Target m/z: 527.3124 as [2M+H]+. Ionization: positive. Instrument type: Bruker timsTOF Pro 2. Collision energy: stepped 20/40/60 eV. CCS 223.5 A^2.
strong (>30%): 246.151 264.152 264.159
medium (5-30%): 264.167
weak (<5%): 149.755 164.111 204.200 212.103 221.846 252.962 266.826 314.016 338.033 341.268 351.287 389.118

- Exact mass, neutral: 263.1521
- Suggest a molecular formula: C15H21NO3
- Assign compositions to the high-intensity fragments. 264.159 C15H22NO3+; 246.151 C15H20NO2+
- Which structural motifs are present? carboxylic acid, amide, piperidine
- Enter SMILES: O=C(O)C1(C(=O)N2CCCC3(CC=CCC3)C2)CC1
